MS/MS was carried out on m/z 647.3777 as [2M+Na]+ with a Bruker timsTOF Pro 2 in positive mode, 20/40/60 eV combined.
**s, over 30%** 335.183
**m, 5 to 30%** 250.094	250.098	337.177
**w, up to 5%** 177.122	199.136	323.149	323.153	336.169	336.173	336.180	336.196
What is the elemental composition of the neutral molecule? C18H24N4O. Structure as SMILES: Cc1cc(C)n(-c2ccccc2CNC(=O)N(C)C2CCC2)n1.
